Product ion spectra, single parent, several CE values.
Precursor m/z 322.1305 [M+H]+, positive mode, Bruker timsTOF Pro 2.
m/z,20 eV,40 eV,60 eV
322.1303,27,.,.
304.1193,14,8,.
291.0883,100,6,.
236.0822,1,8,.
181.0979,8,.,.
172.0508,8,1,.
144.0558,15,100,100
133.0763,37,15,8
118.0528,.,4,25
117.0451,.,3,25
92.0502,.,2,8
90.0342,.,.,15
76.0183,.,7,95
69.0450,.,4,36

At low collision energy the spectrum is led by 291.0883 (C16H11N4O2+); at high energy, 144.0558 (C8H6N3+) takes over.
Fragments	304.1193 C17H14N5O+, 291.0883 C16H11N4O2+, 144.0558 C8H6N3+, 133.0763 C8H9N2+, 118.0528 C7H6N2+, 117.0451 C7H5N2+, 90.0342 C6H4N+, 76.0183 C5H2N+
Formula	C17H15N5O2
Smiles	CNC(=O)c1cccc(NC(=O)c2cc(-n3cccn3)ccn2)c1
Name	N-[3-(methylcarbamoyl)phenyl]-4-(1H-pyrazol-1-yl)pyridine-2-carboxamide
